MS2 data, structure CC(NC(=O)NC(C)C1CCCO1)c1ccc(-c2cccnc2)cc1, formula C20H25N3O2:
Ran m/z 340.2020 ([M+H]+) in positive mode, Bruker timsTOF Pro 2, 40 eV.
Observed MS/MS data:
+++ [above 30% of base peak]: 225.103 [C14H13N2O+]; 182.096 [C13H12N+]. ++ [5-30%]: 199.124 [C13H15N2+]; 167.074 [C12H9N+]; 116.108 [C6H14NO+]; 99.082 [C6H11O+]. + [below 5%]: 155.074 [C11H9N+]; 98.097 [C6H12N+].
